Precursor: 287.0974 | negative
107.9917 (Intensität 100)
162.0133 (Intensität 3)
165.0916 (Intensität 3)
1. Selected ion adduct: [M-H]-
2. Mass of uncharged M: 288.1045
3. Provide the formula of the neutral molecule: C14H16N4OS
4. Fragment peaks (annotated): 107.9917 C5H2NS-
5. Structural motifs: nitrile; thiophene
6. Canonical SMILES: N#Cc1csc(CNc2nnc(CC3CCCC3)o2)c1
7. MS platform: Bruker timsTOF Pro 2
8. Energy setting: 40 eV
9. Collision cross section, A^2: 176.0
